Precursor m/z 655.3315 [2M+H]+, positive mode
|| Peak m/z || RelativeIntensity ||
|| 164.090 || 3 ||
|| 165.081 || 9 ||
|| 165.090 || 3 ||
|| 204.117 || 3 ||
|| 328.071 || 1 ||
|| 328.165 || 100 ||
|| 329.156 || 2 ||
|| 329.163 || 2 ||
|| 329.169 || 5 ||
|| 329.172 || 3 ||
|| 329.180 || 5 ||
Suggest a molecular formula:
C16H18FN7
Annotate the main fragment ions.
328.165 C16H19FN7+; 165.081 C9H10FN2+
Q: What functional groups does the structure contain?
pyridine; pyrrolidine; pyrimidine; aryl fluoride
What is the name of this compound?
N-{5-ethyl-[1,2,4]triazolo[1,5-a]pyrimidin-7-yl}-1-(3-fluoropyridin-2-yl)pyrrolidin-3-amine
Proposed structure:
CCc1cc(NC2CCN(c3ncccc3F)C2)n2ncnc2n1
Instrument:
Bruker timsTOF Pro 2
Collision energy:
20/40/60 eV combined
